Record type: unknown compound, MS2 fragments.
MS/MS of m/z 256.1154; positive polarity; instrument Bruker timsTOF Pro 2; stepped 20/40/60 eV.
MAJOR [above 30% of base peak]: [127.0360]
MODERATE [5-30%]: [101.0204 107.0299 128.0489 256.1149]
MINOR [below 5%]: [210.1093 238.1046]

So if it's [M+H]+, the molecule itself is 256.1154 - 1.0073 = 255.1081 Da.
15 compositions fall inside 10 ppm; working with C13H15F2NO2 (+4.1 ppm; RDBE 6).
Fragment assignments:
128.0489 C9H6N+, loss of C4H10F2O2
127.0360 C7H5F2+, loss of C6H11NO2
It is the C13H15F2NO2 compound drawn as O=C(O)C1CCCN(Cc2ccc(F)cc2F)C1.
